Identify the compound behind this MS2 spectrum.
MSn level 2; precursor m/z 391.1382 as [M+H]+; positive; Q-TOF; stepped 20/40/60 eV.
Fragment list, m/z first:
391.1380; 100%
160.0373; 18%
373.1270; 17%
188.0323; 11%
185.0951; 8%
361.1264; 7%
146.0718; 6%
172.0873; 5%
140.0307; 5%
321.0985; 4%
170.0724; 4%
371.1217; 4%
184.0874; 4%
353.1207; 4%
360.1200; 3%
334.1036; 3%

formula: C19H17F3N4O2
groups: amide, benzene ring, pyridine, imidazole, trifluoromethyl
smiles: Cc1ncc(C(F)(F)F)cc1C(=O)Nc1ccc2[nH]c(C3CCCO3)nc2c1
